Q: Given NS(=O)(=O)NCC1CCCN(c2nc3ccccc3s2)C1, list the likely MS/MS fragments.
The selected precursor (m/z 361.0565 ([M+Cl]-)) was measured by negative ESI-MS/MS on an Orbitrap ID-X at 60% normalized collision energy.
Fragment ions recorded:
77.9649 80
79.9807 49
94.9915 100
149.0169 37
246.1067 43
